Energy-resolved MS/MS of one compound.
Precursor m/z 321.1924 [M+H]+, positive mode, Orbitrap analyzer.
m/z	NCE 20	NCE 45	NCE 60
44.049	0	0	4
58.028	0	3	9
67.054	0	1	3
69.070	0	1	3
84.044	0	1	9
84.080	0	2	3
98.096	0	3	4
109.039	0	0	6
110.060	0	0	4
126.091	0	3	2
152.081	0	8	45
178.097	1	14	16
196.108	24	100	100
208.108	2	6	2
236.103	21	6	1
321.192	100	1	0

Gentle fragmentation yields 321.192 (C16H25N4O3+) as the main ion, while stronger fragmentation makes 196.108 (C9H14N3O2+) the main ion.
Key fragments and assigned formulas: 236.103 C11H14N3O3+, 196.108 C9H14N3O2+, 178.097 C9H12N3O+, 152.081 C7H10N3O+. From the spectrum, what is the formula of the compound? C16H24N4O3. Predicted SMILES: Cc1cc(=O)n(CC(=O)NC2CCCC2)c(N2CCOCC2)n1.
